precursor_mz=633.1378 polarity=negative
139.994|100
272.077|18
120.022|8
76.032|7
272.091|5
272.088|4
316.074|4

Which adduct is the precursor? [2M-H]-. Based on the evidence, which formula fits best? C16H15NO4S. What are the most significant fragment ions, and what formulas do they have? 139.994 C6H4O2S-, 120.022 C7H4O2-, 76.032 C6H4-. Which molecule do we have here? 4-[(3-methyl-2,3-dihydro-1H-indol-1-yl)sulfonyl]benzoic acid. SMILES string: CC1CN(S(=O)(=O)c2ccc(C(=O)O)cc2)c2ccccc21. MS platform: Bruker timsTOF Pro 2. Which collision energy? 60 eV. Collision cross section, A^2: 228.7.
